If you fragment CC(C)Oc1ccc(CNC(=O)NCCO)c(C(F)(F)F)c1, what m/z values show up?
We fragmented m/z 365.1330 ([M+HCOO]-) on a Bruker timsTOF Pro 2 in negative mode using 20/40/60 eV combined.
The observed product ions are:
strong (>30%): 319.1269
medium (5-30%): 86.0239 149.0278
weak (<5%): 186.0172 365.1329 299.1226
